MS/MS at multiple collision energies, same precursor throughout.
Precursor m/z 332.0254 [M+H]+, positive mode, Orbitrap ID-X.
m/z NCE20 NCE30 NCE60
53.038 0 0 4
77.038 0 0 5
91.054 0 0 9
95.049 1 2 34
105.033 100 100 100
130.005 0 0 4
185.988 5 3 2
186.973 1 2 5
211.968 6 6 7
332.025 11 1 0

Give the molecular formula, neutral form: C15H10ClN3O2S
Identify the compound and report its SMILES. c1cccc(C(=O)CSc2nc(=O)n3cc(Cl)ccc3n2)c1
